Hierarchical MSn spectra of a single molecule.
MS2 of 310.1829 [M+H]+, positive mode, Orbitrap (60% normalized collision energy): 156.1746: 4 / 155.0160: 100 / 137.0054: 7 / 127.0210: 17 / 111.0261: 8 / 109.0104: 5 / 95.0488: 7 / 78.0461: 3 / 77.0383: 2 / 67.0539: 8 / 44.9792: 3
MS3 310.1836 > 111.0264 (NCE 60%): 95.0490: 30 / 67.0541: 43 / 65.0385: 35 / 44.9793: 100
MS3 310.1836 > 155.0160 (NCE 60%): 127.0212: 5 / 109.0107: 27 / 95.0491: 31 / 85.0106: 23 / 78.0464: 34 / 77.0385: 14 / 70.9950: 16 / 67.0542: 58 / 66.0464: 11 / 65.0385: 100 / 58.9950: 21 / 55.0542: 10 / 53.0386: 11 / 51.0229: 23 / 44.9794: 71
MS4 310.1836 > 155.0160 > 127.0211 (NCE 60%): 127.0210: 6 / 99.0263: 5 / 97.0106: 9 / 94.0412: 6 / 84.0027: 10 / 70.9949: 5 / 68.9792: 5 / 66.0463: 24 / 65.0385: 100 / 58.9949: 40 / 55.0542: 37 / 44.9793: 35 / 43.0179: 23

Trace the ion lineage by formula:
C17H28NO2S+ -(C11H21NO2)-> C6H7S+
C17H28NO2S+ -(C10H21N)-> C7H7O2S+ -(CO)-> C6H7OS+
Q: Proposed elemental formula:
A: C17H27NO2S
Q: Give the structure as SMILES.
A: CC(C)(C)C1CCCN(Cc2cc(C(=O)O)sc2C)CC1
